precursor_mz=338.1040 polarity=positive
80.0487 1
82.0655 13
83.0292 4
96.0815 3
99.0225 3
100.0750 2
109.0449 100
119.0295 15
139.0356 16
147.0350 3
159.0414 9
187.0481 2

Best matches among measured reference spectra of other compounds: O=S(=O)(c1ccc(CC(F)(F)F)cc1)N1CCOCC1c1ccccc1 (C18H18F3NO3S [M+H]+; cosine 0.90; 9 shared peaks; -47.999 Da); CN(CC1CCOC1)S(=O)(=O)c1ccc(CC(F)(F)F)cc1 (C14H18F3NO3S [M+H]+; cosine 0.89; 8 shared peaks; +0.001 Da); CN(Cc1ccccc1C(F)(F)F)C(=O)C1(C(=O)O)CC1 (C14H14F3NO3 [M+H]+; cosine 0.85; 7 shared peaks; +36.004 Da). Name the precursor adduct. [M+H]+. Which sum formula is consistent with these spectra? C14H18F3NO3S. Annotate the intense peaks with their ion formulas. 139.0356 C8H5F2+, 119.0295 C8H4F+, 82.0655 C5H8N+. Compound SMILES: S(=O)(=O)(c1ccc(CC(F)(F)F)cc1)N1CCC(O)C(C)C1. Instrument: Bruker timsTOF Pro 2. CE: 60 eV. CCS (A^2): 170.7.
